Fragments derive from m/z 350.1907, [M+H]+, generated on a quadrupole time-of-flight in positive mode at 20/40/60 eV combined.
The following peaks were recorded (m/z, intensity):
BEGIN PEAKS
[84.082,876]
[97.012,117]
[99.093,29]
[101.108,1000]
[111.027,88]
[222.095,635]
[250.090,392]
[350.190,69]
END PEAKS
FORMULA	C18H27N3O2S
SMILES	CN1CCN(C(=O)C2(NC(=O)CCc3ccsc3)CCCC2)CC1
